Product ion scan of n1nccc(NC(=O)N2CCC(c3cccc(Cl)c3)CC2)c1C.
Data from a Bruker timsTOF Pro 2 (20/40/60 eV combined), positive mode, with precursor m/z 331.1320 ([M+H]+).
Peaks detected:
m/z 125.016 (I 24)
m/z 129.070 (I 16)
m/z 136.051 (I 100)
m/z 144.094 (I 12)
m/z 151.031 (I 8)
m/z 179.063 (I 8)
m/z 196.089 (I 48)
m/z 331.133 (I 26)
Ion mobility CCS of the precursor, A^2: 186.3
